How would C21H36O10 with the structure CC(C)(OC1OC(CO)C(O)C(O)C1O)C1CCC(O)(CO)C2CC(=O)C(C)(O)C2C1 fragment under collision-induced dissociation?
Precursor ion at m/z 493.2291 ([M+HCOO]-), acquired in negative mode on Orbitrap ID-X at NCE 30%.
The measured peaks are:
+++ [above 30% of base peak]:
447.2219 [C21H35O10-], 285.1697 [C15H25O5-], 119.0349 [C4H7O4-], 89.0243 [C3H5O3-]
++ [5-30%]:
179.0559 [C6H11O6-], 161.0455 [C6H9O5-], 143.0349 [C6H7O4-], 113.0244 [C5H5O3-], 101.0243 [C4H5O3-], 71.0137 [C3H3O2-], 59.0137 [C2H3O2-], 44.9980 [CHO2-]
+ [below 5%]:
493.2262, 411.2030 [C21H31O8-], 267.1592 [C15H23O4-], 149.0455 [C5H9O5-], 131.0347 [C5H7O4-]
